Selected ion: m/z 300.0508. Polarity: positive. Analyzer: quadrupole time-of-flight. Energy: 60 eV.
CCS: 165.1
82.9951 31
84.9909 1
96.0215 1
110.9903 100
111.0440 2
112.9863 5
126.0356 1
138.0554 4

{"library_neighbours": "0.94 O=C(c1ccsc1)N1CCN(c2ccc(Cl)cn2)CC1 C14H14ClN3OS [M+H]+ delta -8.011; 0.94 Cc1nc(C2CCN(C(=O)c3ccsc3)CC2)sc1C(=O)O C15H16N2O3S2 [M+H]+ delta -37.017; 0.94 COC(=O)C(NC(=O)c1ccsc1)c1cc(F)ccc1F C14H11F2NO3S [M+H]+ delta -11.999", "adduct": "[M+H]+", "neutral_mass": "299.0428", "candidate_formulas": "C13H11F2NO3S (+2.5 ppm), C11H13F4NS2 (+3.2 ppm), C9H10F4N3O2P (-3.9 ppm); 54 CHNOPSFCl formulas within 10 ppm", "formula": "C13H11F2NO3S", "fragments": "138.0554 C7H8NO2+, 110.9903 C5H3OS+, 82.9951 C4H3S+", "groups": "amide, methoxy, benzene ring, thiophene", "smiles": "COc1ccc(NC(=O)c2ccsc2)cc1OC(F)F"}
